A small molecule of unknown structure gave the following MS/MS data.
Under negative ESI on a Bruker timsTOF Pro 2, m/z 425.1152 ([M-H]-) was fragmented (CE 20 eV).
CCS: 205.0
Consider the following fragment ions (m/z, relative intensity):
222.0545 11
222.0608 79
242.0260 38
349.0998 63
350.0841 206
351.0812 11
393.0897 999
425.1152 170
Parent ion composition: C20H20F3N2O3S-
Which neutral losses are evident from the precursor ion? CH4O (methanol) to 393.0897
Neutral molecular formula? C20H21F3N2O3S
Which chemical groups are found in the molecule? ester; amide; methoxy; benzene ring; thiazole; trifluoromethyl
Predicted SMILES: c1(-c2ccc(C(F)(F)F)cc2)nc(CC(=O)NC2(C(=O)OC)CCCCC2)cs1
